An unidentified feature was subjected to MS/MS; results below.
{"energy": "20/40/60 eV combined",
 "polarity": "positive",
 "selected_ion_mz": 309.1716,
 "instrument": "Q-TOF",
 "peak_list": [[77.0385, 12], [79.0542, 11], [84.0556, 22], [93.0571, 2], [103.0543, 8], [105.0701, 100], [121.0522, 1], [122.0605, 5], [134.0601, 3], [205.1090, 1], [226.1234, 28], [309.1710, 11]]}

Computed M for [M+H]+: 309.1716 - 1.0073 = 308.1643
formula_candidates=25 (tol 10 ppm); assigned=C18H20N4O; error=+2.0 ppm; rdbe=11
Observed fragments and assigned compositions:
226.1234 C15H16NO+, loss of C3H5N3
105.0701 C8H9+, loss of C10H12N4O
84.0556 C3H6N3+, loss of C15H15NO
79.0542 C6H7+, loss of C12H14N4O
77.0385 C6H5+, loss of C12H16N4O; phenyl
So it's c1cccc(COc2cccc(NCc3ncnn3C)c2)c1C, which fits C18H20N4O.
